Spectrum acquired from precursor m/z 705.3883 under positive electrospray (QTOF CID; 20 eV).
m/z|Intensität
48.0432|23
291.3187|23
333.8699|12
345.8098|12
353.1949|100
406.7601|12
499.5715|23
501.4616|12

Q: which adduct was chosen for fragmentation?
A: [2M+H]+
Q: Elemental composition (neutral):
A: C20H24N4O2
Q: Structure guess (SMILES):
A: CC(=O)N1CCC(CCC(=O)Nc2cnc(-c3ccccc3)nc2)CC1
Q: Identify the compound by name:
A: 3-(1-acetylpiperidin-4-yl)-N-(2-phenylpyrimidin-5-yl)propanamide
